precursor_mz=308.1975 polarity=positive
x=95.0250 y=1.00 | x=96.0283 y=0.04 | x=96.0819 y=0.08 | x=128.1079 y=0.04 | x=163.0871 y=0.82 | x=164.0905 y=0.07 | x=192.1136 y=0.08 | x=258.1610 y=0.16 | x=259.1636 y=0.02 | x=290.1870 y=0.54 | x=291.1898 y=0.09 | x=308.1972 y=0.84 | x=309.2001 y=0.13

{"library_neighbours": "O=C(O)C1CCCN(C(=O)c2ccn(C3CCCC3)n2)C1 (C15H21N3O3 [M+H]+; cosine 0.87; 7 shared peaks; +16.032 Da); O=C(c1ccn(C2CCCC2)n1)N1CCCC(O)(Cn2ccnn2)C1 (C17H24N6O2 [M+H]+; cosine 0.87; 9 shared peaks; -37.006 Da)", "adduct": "[M+H]+", "candidate_formulas": "C13H26FN3O4 (-1.7 ppm), C16H25N3O3 (+2.1 ppm), C14H30NO4P (-3.3 ppm), C15H30ClNO3 (-3.9 ppm); 14 CHNOPSFCl formulas within 10 ppm", "formula": "C16H25N3O3", "fragments": "290.1870 C16H24N3O2+; 163.0871 C9H11N2O+; 95.0250 C4H3N2O+", "name": "1-(1-cyclopentyl-1H-pyrazole-3-carbonyl)-4-(methoxymethyl)piperidin-4-ol", "smiles": "C1CCCC1n1ccc(C(=O)N2CCC(O)(COC)CC2)n1", "instrument": "Bruker timsTOF Pro 2", "collision_energy": "stepped 20/40/60 eV", "ccs": "176.8"}
